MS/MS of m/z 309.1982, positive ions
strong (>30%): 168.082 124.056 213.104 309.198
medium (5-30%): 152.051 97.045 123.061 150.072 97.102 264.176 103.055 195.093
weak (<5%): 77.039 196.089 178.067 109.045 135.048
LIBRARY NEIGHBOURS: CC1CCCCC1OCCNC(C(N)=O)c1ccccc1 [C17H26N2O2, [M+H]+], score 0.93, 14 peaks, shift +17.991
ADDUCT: [M+H]+
FORMULA: C17H25FN2O2
FRAGMENTS: 213.104 C10H14FN2O2+; 168.082 C9H11FNO+; 124.056 C7H7FN+
DIAGNOSTIC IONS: 77.039 = phenyl
RDBE: 6
NAME: 2-(4-fluorophenyl)-2-({2-[(2-methylcyclohexyl)oxy]ethyl}amino)acetamide
SMILES: CC1CCCCC1OCCNC(C(N)=O)c1ccc(F)cc1
INSTRUMENT: Bruker timsTOF Pro 2
COLLISION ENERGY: stepped 20/40/60 eV
CCS: 176.5
